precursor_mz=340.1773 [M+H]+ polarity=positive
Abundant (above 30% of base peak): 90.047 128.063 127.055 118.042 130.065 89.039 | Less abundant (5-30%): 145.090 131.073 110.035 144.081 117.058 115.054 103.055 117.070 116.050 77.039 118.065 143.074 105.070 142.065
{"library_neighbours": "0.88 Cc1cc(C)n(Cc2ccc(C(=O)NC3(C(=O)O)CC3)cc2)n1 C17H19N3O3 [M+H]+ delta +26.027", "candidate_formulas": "C18H21N5O2 (+1.5 ppm), C13H27FN3O4P (-6.8 ppm), C14H27ClFN3O3 (-7.3 ppm); 34 CHNOPSFCl formulas within 10 ppm", "formula": "C18H21N5O2", "fragments": "145.090 C10H11N+, 131.073 C9H9N+, 130.065 C9H8N+, 128.063 C10H8+, 127.055 C10H7+, 110.035 C4H4N3O+, 90.047 C7H6+, 89.039 C7H5+", "smiles": "Cc1n[nH]nc1C(=O)N(Cc1ccc(C(=O)NC2CC2)cc1)C1CC1", "instrument": "Bruker timsTOF Pro 2", "collision_energy": "60 eV", "ccs": "191.7"}
